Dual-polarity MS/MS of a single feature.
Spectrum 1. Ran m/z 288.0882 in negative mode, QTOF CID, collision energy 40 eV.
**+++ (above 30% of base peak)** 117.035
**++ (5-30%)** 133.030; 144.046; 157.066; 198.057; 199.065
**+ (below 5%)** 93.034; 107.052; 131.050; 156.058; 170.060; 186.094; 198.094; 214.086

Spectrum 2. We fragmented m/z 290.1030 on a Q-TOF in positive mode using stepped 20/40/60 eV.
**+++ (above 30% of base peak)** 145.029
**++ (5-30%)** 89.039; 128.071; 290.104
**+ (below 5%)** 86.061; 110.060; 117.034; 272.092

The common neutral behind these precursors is 289.0955 from 288.0882 as [M-H]-, 289.0957 from 290.1030 as [M+H]+.
Elemental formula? C15H15NO5. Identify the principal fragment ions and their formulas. from the [M-H]- precursor, 199.065 C12H9NO2-, 198.057 C12H8NO2-, 186.094 C12H12NO-, 144.046 C9H6NO-, 117.035 C8H5O-. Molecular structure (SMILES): C(=O)(O)CC1CN(C(=O)c2coc3ccccc23)CCO1.
